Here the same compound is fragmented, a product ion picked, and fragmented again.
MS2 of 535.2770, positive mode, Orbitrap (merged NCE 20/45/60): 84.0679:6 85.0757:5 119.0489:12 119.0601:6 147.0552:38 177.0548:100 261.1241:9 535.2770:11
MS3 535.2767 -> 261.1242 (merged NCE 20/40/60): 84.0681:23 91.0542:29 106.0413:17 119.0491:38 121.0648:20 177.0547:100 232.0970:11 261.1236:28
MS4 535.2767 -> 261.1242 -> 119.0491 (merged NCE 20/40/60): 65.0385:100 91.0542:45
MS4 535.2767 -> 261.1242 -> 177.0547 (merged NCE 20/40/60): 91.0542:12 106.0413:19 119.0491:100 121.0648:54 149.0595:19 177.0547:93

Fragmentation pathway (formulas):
C27H35N8O4+ -(C13H18N6O)-> C14H17N2O3+ -(C6H10N2O2)-> C8H7O+
C27H35N8O4+ -(C13H18N6O)-> C14H17N2O3+ -(C4H8N2)-> C10H9O3+
{"adduct": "[M+H]+", "formula": "C27H34N8O4", "smiles": "COC(=O)c1cc(CN2CCN(C(=N)N)CC2)cc(C(=O)N2CCN(C(=O)c3ccc(C(=N)N)cc3)CC2)c1"}
